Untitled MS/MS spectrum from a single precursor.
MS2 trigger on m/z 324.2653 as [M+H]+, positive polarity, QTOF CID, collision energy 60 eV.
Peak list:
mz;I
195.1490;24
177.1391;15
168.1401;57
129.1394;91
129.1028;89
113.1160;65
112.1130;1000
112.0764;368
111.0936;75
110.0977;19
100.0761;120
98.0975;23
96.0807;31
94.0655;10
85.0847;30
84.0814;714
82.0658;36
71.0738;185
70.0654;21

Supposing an [M+H]+ ion, M works out to 324.2653 - 1.0073 = 323.2580 Da.
At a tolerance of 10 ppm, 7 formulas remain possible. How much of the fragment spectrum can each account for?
C11H33N9S +0.2 ppm, 71%
C18H33N3O2 +2.3 ppm, 94%
C11H30FN9O +7.1 ppm, 76%
C13H31F2N7 -8.9 ppm, 71%
C16H32F3N3 +9.9 ppm, 68%
Most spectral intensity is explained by C18H33N3O2; it sits at +2.3 ppm with RDBE 4.
MS2 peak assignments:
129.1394 C7H17N2+, loss of C11H17NO2
129.1028 C6H13N2O+, loss of C12H21NO
112.1130 C7H14N+, loss of C11H20N2O2
112.0764 C6H10NO+, loss of C12H24N2O
100.0761 C5H10NO+, loss of C13H24N2O
84.0814 C5H10N+, loss of C13H24N2O2; tetrahydropyridinium (piperidine type)
71.0738 C4H9N+, loss of C14H25N2O2
Each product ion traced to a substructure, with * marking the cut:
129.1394 *NC1CCC(N(C)C)C1
129.1028 *NC(=O)C1CCCN(*)C1
112.1130 *C1CCC(N(C)C)C1
100.0761 *N(*)C(=O)C(C)(C)C
Pretty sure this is N-[3-(dimethylamino)cyclopentyl]-1-(2,2-dimethylpropanoyl)piperidine-3-carboxamide, C18H33N3O2, SMILES CN(C)C1CCC(NC(=O)C2CCCN(C(=O)C(C)(C)C)C2)C1.
